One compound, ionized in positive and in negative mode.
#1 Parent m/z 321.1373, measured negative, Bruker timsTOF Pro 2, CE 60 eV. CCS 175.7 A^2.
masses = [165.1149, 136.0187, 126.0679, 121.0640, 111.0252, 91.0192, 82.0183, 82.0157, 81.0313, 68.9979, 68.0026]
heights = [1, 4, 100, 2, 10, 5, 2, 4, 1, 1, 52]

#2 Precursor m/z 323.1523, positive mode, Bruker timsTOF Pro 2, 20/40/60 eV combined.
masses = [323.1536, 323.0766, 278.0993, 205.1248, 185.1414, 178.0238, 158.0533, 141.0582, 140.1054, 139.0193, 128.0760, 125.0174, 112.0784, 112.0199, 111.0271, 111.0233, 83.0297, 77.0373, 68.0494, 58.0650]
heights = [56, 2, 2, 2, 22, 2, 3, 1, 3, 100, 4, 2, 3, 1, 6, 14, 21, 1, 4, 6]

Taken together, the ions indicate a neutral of 322.1446 from 321.1373 as [M-H]-; 322.1450 from 323.1523 as [M+H]+.
Q: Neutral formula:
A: C15H19FN4O3
Q: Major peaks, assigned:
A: from the [M+H]+ precursor, 185.1414 C8H17N4O+; 139.0193 C7H4FO2+; 83.0297 C5H4F+; 68.0494 C4H6N+; 58.0650 C3H8N+
Q: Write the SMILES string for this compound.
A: CN(C)Cc1nc(C(C)(C)NC(=O)c2ccc(F)cc2O)no1
